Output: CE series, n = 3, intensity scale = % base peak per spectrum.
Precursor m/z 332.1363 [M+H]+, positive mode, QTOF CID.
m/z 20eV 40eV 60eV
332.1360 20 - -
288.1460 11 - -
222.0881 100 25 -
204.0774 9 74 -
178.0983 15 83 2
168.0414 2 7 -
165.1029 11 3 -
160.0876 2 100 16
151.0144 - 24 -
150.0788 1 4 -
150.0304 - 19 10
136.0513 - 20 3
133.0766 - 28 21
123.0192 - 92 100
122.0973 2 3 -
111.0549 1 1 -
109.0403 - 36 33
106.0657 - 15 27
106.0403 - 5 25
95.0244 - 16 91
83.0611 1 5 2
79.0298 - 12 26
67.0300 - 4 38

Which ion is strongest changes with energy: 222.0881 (C10H12N3O3+) at the low end, 123.0192 (C5H3N2O2+) at the high end.
What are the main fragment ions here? 288.1460 C14H18N5O2+, 222.0881 C10H12N3O3+, 204.0774 C10H10N3O2+, 178.0983 C9H12N3O+, 165.1029 C9H13N2O+, 160.0876 C9H10N3+, 151.0144 C6H3N2O3+, 150.0304 C6H4N3O2+
What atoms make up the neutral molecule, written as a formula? C15H17N5O4
Putative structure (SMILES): c1nc(C(=O)NC(c2nc(C3CC3)no2)C(C)C)cnc1C(=O)O
